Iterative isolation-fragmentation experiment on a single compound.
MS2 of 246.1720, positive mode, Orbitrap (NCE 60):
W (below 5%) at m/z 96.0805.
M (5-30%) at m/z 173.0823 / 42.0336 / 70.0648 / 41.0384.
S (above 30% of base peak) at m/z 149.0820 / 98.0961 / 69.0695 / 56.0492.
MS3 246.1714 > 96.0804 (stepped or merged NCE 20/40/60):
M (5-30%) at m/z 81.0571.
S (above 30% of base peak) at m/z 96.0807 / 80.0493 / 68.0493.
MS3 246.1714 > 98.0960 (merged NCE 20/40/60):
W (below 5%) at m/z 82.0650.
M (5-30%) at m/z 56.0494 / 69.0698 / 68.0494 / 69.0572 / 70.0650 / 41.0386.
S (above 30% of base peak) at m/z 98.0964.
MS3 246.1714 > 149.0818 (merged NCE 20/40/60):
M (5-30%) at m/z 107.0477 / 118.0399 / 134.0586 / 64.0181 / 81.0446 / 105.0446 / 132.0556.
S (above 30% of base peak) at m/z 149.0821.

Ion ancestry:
C13H20N5+ -(C7H10N4)-> C6H10N+
C13H20N5+ -(C7H8N4)-> C6H12N+
C13H20N5+ -(C6H11N)-> C7H9N4+
Q: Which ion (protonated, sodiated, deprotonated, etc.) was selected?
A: [M+H]+
Q: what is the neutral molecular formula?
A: C13H19N5
Q: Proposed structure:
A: CC1CCNCC1N(C)c1ncnc2[nH]ccc12
